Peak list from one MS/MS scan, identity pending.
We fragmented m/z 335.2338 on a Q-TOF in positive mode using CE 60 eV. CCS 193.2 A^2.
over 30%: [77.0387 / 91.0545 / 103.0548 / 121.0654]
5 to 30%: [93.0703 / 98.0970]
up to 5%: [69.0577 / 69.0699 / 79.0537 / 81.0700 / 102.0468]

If [M+H]+ is correct, the neutral compound is 335.2338 - 1.0073 = 334.2265 Da.
Accurate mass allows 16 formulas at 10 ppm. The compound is C19H30N2O3 (+2.6 ppm, 6 rings plus double bonds).
Fragment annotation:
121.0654 C8H9O+, loss of C11H22N2O2
103.0548 C8H7+, loss of C11H24N2O3
98.0970 C6H12N+, loss of C13H19NO3
93.0703 C7H9+, loss of C12H22N2O3
91.0545 C7H7+, loss of C12H24N2O3; benzyl/tropylium
77.0387 C6H5+, loss of C13H26N2O3; phenyl
Product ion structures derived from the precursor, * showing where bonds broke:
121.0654 *Oc1ccc(C(*)C)cc1
103.0548 *c1ccc(C(*)C)cc1
98.0970 *C(C)C1CCN(*)C1
77.0387 *c1ccc(*)cc1
Assigned: 3-(1-hydroxyethyl)-N-{1-[4-(2-methylpropoxy)phenyl]ethyl}pyrrolidine-1-carboxamide / C19H30N2O3 / CC(C)COc1ccc(C(C)NC(=O)N2CCC(C(C)O)C2)cc1
